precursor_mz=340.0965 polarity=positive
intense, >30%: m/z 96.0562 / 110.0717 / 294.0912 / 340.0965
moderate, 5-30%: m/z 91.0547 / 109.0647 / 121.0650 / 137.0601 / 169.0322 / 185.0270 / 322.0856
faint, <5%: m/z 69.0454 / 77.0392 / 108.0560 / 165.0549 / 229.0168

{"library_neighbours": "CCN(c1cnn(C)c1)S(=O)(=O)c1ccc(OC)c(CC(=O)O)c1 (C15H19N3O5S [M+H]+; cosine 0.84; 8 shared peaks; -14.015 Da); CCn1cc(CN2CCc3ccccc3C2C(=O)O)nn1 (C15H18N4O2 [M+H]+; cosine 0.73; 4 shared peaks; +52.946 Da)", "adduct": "[M+H]+", "formula": "C14H17N3O5S", "fragments": "294.0912 C13H16N3O3S+; 110.0717 C5H8N3+; 96.0562 C4H6N3+", "smiles": "c1(NS(=O)(=O)c2ccc(OC)c(CC(=O)O)c2)cnn(CC)c1", "instrument": "Bruker timsTOF Pro 2", "collision_energy": "20/40/60 eV combined", "ccs": "172.1"}
